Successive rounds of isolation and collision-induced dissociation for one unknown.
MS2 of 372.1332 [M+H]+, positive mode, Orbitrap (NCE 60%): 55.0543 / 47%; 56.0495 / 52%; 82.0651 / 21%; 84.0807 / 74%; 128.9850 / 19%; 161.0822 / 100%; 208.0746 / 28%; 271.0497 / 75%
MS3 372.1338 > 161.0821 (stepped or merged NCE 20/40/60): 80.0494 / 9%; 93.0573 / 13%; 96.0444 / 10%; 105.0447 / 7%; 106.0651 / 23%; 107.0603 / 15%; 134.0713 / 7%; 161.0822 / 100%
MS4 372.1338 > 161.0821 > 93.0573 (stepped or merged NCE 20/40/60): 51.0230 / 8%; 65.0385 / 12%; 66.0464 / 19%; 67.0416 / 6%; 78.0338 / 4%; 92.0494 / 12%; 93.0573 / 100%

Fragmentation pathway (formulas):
C17H19ClN7O+ -(C9H10ClN3O)-> C8H9N4+
{"formula": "C17H18ClN7O", "class": "Carboxylic acid derivatives", "smiles": "n1cc(NC(=O)c2nn(C3CCNCC3)cc2Cl)c(-c2ccccn2)[nH]1"}
